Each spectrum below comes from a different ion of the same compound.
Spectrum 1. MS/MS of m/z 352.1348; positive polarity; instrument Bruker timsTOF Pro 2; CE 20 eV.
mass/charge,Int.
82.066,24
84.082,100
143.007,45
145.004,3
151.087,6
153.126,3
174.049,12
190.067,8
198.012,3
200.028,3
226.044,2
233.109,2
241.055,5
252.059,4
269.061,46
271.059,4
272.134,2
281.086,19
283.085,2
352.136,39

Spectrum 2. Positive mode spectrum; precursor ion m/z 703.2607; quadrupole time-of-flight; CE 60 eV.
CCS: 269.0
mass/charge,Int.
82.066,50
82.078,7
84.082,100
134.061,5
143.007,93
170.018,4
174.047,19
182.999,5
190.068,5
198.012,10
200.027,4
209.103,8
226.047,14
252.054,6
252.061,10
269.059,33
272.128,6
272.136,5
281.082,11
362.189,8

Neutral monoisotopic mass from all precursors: 351.1275 from 352.1348 as [M+H]+, 351.1267 from 703.2607 as [2M+H]+.
Provide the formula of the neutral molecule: C16H19ClFN5O
Exercise: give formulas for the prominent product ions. from the [M+H]+ precursor, 269.061 C11H11ClFN4O+, 174.049 C8H10ClFN+, 143.007 C7H5ClF+, 84.082 C5H10N+, 82.066 C5H8N+
Report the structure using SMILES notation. c1(Cl)cc(F)ccc1CN(C)C(=O)c1cn(C2CCNCC2)nn1
